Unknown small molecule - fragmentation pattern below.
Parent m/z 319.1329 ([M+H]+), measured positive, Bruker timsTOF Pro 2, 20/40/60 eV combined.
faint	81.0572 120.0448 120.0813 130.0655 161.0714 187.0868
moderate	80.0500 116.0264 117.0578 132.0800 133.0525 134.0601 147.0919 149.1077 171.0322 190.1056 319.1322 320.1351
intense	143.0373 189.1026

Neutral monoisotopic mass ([M+H]+): 319.1329 - 1.0073 = 318.1256 Da
Accurate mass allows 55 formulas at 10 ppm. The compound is C16H19ClN4O (+2.8 ppm, 9 rings plus double bonds).
Identify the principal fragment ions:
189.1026 C11H13N2O+, loss of C5H7ClN2
171.0322 C7H8ClN2O+, loss of C9H12N2
149.1077 C9H13N2+, loss of C7H7ClN2O
147.0919 C9H11N2+, loss of C7H9ClN2O
143.0373 C6H8ClN2+, loss of C10H12N2O
132.0800 C9H10N+, loss of C7H10ClN3O
80.0500 C5H6N+, loss of C11H14ClN3O
Bond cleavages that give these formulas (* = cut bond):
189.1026 *CC(=O)N1CCCC1c1ccccn1
171.0322 *C(=O)Cn1nc(C)c(Cl)c1C
149.1077 *N1CCCC1c1ccccn1
147.0919 *N1CCCC1c1ccccn1
Final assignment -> 2-(4-chloro-3,5-dimethyl-1H-pyrazol-1-yl)-1-[2-(pyridin-2-yl)pyrrolidin-1-yl]ethan-1-one, C16H19ClN4O, C(=O)(Cn1nc(C)c(Cl)c1C)N1CCCC1c1ccccn1
Isomers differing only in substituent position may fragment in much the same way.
